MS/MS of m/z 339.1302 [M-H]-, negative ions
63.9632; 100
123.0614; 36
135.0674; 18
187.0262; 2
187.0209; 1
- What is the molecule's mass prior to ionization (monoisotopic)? 340.1369
- Formula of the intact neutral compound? C15H21FN4O2S
- Fragmentation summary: 135.0674 C6H7N4-, 123.0614 C8H8F-, 63.9632 O2S-
- Number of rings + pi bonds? 7
- Substructures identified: sulfonamide; benzene ring; aryl fluoride
- Can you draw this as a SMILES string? Cc1ccc(CS(=O)(=O)NCc2nnc(C(C)C)n2C)cc1F
- MS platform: Bruker timsTOF Pro 2
- CE: 40 eV
- Collision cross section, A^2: 182.7
